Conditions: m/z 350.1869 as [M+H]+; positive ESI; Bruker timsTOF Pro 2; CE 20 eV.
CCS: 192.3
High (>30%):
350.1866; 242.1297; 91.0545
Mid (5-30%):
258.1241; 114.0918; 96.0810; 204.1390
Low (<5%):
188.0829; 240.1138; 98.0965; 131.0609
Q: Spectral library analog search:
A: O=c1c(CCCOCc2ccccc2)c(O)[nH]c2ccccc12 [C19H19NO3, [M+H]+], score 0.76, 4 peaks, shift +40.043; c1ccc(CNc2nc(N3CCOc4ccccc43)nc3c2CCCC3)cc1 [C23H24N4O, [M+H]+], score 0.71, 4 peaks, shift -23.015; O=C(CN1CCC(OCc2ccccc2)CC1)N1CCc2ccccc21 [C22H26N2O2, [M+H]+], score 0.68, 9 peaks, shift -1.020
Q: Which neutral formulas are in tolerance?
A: C18H24FN3O3 (-1.6 ppm), C21H23N3O2 (+1.7 ppm), C20H28ClNO2 (-3.5 ppm), C9H20F5N9 (+9.9 ppm); 41 CHNOPSFCl formulas within 10 ppm
Q: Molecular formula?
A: C21H23N3O2
Q: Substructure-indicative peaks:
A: 91.0545 = benzyl/tropylium
Q: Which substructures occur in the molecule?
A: amide; tertiary amine; nitrile; benzene ring; piperidine
Q: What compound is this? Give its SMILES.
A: N#Cc1ccccc1NC(=O)CN1CCC(OCc2ccccc2)CC1
Q: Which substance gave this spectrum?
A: 2-[4-(benzyloxy)piperidin-1-yl]-N-(2-cyanophenyl)acetamide
